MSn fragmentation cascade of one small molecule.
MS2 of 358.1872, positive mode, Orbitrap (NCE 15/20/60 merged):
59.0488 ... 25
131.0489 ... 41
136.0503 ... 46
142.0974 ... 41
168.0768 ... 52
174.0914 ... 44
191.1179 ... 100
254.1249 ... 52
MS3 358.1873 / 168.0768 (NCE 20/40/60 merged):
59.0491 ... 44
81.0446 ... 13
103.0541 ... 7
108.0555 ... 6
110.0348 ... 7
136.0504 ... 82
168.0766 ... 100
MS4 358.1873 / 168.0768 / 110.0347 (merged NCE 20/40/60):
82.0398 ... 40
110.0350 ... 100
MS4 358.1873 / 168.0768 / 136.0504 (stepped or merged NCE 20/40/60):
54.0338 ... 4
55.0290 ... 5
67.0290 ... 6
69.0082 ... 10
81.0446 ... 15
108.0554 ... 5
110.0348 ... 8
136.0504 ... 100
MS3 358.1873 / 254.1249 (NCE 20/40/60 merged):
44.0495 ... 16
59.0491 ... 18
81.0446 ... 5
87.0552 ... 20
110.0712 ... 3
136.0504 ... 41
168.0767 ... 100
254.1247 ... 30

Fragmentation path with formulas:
C18H24N5O3+, minus C11H14N2O gives C7H10N3O2+, minus C3H6O gives C4H4N3O+
C18H24N5O3+, minus C11H14N2O gives C7H10N3O2+, minus CH4O gives C6H6N3O+
C18H24N5O3+, minus C8H8 gives C10H16N5O3+
{"adduct": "[M+H]+", "formula": "C18H23N5O3", "smiles": "COCCn1ccc(NC(=O)N2CCNC(=O)CC2c2ccccc2)n1"}
